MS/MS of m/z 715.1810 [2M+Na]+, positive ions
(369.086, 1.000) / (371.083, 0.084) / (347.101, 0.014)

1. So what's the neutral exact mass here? 346.0963
2. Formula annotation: C15H17F3N2O2S
3. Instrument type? Bruker timsTOF Pro 2
4. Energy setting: 20/40/60 eV combined
5. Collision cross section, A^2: 239.1
